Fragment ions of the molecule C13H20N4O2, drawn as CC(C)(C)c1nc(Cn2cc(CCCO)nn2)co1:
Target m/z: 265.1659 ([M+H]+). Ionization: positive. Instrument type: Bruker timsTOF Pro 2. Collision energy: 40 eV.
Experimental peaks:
large (30-100%)	82.029 [C4H4NO+] 96.045 138.092 [C8H12NO+]
medium (5-30%)	93.071 108.081 [C7H10N+] 110.097 [C7H12N+]
small (0-5%)	69.070 77.039 91.055 94.065 [C6H8N+] 95.073 [C6H9N+] 120.081 [C8H10N+]
